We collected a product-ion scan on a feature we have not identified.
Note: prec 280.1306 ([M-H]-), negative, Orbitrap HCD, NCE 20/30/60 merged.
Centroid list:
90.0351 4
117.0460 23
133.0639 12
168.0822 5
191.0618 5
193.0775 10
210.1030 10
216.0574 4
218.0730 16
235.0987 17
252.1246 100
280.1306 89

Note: [M-H]- assumed; M = 280.1306 + 1.0073 = 281.1379 Da.
The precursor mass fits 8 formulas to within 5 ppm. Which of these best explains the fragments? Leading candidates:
C13H19N3O4 +1.1 ppm, 67%
C11H21F2N3OS +1.9 ppm, 51%
C10H20FN3O5 -2.9 ppm, 62%
C14H15N7 -3.6 ppm, 98%
C11H24NO5P -4.7 ppm, 13%
Most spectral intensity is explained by C14H15N7; it sits at -3.6 ppm with RDBE 11.
Formulas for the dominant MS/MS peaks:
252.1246 C14H14N5-, loss of nitrogen (N2)
235.0987 C14H11N4-, loss of H3N3
133.0639 C7H7N3-, loss of C7H7N4
117.0460 C7H5N2-, loss of C7H9N5
90.0351 C6H4N-, loss of C8H10N6
Fragment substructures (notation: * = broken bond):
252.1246 *C(=N)c1ccc(N=NNc2ccc(C(*)=N)cc2)cc1
133.0639 *Nc1ccc(C(=N)N)cc1
90.0351 *Nc1ccc(*)cc1
On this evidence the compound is Diminazene (C14H15N7), SMILES N(=Nc1ccc(C(=N)N)cc1)Nc1ccc(C(=N)N)cc1.
Assign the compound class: Phenylhydrazines
